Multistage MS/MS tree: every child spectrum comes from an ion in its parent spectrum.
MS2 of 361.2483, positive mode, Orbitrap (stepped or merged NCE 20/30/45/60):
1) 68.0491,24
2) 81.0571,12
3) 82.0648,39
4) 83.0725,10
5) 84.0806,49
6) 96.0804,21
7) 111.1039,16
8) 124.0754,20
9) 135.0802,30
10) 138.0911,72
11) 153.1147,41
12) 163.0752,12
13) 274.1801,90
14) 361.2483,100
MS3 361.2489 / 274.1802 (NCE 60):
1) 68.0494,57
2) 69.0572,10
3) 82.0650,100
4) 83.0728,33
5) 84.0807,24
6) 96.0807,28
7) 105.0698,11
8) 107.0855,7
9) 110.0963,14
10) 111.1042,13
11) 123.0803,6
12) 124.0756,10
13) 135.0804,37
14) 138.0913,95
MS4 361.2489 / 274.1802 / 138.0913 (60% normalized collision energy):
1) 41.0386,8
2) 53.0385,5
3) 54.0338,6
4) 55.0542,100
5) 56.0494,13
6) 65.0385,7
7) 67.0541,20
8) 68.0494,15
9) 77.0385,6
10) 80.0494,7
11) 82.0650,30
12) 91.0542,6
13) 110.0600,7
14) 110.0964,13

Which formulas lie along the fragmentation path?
C21H33N2O3+, minus C4H9NO gives C17H24NO2+, minus C9H12O gives C8H12NO+
State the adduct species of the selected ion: [M+H]+
Determine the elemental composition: C21H32N2O3
What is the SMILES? C1CCC(CCN2CCOCC2)N(C(=O)COc2cc(C)cc(C)c2)C1
